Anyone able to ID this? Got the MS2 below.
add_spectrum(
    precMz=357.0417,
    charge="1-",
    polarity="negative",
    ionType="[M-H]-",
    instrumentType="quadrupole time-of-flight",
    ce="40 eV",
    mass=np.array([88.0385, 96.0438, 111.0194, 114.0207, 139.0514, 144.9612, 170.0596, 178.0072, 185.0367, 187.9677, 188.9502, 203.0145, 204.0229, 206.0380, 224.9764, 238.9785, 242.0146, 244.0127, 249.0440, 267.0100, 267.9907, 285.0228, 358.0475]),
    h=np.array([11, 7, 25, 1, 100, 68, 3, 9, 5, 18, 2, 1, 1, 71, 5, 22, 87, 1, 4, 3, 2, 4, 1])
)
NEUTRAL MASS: 358.0487
PRECURSOR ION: C15H15Cl2N2O4-
FRAGMENTS: 242.0146 C11H10Cl2NO-, 238.9785 C10H5Cl2N2O-, 206.0380 C11H9ClNO-, 187.9677 C7H4Cl2NO-, 178.0072 C9H5ClNO-, 144.9612 C6H3Cl2-, 139.0514 C6H7N2O2-, 88.0385 C3H6NO2-
FORMULA: C15H16Cl2N2O4
RDBE: 8
GROUPS: carboxylic acid, amide, benzene ring, pyrrolidine, aryl chloride
SMILES: OC(=O)CCNC(=O)C1CCCN1C(=O)c1cc(Cl)cc(Cl)c1
NAME: 3-{[1-(3,5-dichlorobenzoyl)pyrrolidin-2-yl]formamido}propanoic acid
